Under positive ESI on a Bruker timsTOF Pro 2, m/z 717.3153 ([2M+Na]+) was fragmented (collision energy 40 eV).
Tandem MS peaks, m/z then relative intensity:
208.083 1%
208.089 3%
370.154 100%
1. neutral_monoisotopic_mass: 347.1634
2. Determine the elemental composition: C21H21N3O2
3. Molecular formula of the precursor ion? C42H42N6NaO4+
4. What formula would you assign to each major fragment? 370.154 C21H21N3NaO2+
5. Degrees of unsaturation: 13
6. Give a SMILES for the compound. CC(C)Oc1ccccc1C(=O)N(C)c1ccc(-c2ccccc2)nn1
7. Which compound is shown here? N-methyl-N-(6-phenylpyridazin-3-yl)-2-(propan-2-yloxy)benzamide
